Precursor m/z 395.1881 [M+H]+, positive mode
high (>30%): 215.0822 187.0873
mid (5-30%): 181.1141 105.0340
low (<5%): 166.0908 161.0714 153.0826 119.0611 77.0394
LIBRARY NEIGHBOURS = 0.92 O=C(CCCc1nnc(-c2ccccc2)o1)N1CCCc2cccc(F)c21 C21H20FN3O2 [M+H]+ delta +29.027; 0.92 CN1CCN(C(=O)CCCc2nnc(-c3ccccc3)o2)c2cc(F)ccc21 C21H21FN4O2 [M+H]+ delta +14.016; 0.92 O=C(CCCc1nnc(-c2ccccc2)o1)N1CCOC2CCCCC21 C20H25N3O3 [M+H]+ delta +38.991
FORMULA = C22H23FN4O2
SMILES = CN1CCCN(C(=O)CCCc2nnc(-c3ccccc3)o2)c2cc(F)ccc21
INSTRUMENT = Bruker timsTOF Pro 2
COLLISION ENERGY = 40 eV
CCS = 189.3
